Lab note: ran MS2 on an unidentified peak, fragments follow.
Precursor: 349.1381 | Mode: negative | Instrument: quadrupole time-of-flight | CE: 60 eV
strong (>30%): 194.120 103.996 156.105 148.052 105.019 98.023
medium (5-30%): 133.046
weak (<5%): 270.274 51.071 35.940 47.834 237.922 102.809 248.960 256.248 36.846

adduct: [M-H]-
formula: C15H21F3N2O4
smiles: O=C(O)CCC1CCCCN1C(=O)C1CC(=O)N(CC(F)(F)F)C1
